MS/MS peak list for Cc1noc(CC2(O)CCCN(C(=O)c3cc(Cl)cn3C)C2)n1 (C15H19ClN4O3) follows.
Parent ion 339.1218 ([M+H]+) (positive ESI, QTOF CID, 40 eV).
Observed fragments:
major (>30%): 142.0061 [C6H5ClNO+]
moderate (5-30%): 96.0811 [C6H10N+] 114.0109 [C5H5ClN+]
minor (<5%): 87.0004 78.0346 [C5H4N+]
Ion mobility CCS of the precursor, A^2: 176.5
